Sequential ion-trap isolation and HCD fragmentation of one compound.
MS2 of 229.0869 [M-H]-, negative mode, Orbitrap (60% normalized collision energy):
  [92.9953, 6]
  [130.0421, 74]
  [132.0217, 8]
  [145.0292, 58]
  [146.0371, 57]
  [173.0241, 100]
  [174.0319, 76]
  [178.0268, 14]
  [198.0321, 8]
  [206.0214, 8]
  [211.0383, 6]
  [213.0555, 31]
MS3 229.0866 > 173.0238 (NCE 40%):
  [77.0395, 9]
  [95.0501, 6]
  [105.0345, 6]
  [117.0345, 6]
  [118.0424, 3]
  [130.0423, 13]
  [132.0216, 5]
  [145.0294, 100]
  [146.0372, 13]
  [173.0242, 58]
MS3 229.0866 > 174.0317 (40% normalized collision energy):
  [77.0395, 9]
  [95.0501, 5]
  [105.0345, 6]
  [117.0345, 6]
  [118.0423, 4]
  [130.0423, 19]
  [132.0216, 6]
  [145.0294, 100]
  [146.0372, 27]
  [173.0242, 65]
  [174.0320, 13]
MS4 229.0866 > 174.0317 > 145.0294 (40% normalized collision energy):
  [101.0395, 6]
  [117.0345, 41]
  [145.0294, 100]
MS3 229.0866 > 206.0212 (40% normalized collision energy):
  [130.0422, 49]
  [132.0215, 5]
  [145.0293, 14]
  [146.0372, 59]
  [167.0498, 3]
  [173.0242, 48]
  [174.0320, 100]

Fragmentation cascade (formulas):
C14H13O3- -(C4H8)-> C10H5O3-
C14H13O3- -(C4H7)-> C10H6O3- -(CHO)-> C9H5O2-
Predicted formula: C14H14O3. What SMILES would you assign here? CC(C)=CCc1cc2ccc(=O)oc2cc1O. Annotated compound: Demethylsuberosin. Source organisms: Angelica gigas, Brosimum rubescens, Citrus sulcata, Citrus medica, among others.
